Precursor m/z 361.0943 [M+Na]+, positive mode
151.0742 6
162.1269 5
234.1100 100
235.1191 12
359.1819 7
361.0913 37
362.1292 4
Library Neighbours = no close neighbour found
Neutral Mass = 338.1049
Candidate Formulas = C14H18N4O4S (+0.6 ppm), C13H16FN6O2P (-1.7 ppm), C9H16ClF5N6 (+1.7 ppm), C11H16F2N4O6 (+3.8 ppm); 80 CHNOPSFCl formulas within 10 ppm
Formula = C14H18N4O4S
Precursor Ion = C14H18N4NaO4S+
Smiles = COc1ccc(CN(CCO)C(=O)Nc2nncs2)c(OC)c1
Instrument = Bruker timsTOF Pro 2
Collision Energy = 20 eV
Ccs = 186.5
